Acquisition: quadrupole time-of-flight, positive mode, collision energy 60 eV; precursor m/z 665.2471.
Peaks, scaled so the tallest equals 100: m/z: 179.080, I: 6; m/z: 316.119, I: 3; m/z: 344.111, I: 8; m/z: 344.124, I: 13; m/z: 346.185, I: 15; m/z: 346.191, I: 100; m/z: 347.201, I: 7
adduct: [2M+Na]+
formula: C16H17F2N3O2
groups: amide, alcohol, benzene ring, pyrazole
smiles: c1(C(F)F)cc(C(=O)N2CCc3ccccc3C2CO)nn1C
name: {2-[5-(difluoromethyl)-1-methyl-1H-pyrazole-3-carbonyl]-1,2,3,4-tetrahydroisoquinolin-1-yl}methanol
